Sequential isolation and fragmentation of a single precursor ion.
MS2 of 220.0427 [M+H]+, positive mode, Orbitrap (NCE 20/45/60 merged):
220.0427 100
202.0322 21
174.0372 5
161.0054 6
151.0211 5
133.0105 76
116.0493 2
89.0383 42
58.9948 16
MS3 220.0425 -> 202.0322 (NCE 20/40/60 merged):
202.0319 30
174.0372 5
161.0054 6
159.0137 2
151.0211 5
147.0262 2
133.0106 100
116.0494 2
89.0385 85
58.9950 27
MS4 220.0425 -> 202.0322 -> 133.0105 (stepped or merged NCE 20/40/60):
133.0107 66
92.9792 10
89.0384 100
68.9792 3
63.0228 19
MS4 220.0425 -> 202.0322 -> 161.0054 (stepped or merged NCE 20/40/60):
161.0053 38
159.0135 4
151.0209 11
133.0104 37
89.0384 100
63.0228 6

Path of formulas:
C11H10NO2S+ -(H2O)-> C11H8NOS+ -(C2H3N)-> C9H5OS+
Question: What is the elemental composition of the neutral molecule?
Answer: C11H9NO2S
Question: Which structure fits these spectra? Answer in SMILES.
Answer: Cc1nc(C(=O)O)c(-c2ccccc2)s1
